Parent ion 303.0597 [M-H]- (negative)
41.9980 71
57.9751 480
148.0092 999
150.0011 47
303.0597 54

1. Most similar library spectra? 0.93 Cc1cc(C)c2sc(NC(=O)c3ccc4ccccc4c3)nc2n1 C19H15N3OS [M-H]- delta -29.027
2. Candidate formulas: C18H12N2OS (-0.2 ppm), C10H13F5N2OS (+0.3 ppm), C13H12F4N2S (+4.1 ppm); 33 CHNOPSFCl formulas within 5 ppm
3. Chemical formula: C18H12N2OS
4. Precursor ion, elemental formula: C18H11N2OS-
5. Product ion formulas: 148.0092 C7H4N2S-; 41.9980 CNO-
6. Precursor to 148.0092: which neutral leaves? C11H7O
7. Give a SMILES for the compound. O=C(Nc1nc2ccccc2s1)c1ccc2ccccc2c1
8. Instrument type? Orbitrap ID-X
9. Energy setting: NCE 60%
